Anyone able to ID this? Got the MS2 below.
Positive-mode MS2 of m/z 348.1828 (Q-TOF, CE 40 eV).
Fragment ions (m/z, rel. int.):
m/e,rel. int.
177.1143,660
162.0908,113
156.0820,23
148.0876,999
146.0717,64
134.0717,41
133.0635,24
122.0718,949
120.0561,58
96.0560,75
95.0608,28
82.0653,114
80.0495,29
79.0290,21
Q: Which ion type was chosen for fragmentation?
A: [M+H]+
Q: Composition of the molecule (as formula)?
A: C20H21N5O
Q: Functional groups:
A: amide, tertiary amine, aniline nitrogen, benzene ring, piperazine, pyrimidine
Q: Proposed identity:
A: N-(naphthalen-1-yl)-2-[4-(pyrimidin-2-yl)piperazin-1-yl]acetamide
Q: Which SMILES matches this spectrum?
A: O=C(CN1CCN(c2ncccn2)CC1)Nc1cccc2ccccc12
